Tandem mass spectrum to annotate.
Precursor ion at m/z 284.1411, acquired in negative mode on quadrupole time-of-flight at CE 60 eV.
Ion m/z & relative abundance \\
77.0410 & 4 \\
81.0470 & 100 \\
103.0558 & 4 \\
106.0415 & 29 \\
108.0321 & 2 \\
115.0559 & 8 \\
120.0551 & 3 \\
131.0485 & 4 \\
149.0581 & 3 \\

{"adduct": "[M-H]-", "formula": "C16H19N3O2", "smiles": "Cc1c[nH]nc1C(=O)N1CCOCC1Cc1ccccc1"}
